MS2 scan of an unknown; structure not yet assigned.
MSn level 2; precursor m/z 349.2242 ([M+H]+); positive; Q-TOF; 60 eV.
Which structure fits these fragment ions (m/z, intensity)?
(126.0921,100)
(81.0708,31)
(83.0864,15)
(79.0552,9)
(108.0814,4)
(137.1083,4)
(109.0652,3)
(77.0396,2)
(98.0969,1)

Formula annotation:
C18H28N4O3
Proposed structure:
C1(CC(=O)NC2CCC(C(=O)NCc3noc(C)n3)CC2)CCCC1
Any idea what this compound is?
4-(2-cyclopentylacetamido)-N-[(5-methyl-1,2,4-oxadiazol-3-yl)methyl]cyclohexane-1-carboxamide
